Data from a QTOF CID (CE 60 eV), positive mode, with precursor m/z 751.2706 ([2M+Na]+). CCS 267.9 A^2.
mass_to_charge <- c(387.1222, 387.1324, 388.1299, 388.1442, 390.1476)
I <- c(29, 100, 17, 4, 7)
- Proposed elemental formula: C19H19F3N2O2
